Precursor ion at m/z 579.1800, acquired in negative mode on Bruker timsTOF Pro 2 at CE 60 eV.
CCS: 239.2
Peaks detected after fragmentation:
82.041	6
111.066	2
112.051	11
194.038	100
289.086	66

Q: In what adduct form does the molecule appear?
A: [2M-H]-
Q: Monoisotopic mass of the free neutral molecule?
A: 290.0934
Q: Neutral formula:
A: C14H15ClN4O
Q: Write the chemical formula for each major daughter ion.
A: 289.086 C14H14ClN4O-; 194.038 C10H9ClNO-; 82.041 C3H4N3-
Q: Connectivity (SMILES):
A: Cc1nc(CNC(=O)C2CC2c2ccc(Cl)cc2)n[nH]1
